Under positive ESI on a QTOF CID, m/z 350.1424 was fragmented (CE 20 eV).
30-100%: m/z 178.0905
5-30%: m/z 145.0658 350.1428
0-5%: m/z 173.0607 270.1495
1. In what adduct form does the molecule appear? [M+H]+
2. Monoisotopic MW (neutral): 349.1348
3. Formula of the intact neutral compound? C18H23NO4S
4. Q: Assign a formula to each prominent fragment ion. 178.0905 C7H16NO2S+; 145.0658 C10H9O+
5. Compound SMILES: Cc1ccc2c(CC(=O)N3CCCCC3CS(C)(=O)=O)coc2c1
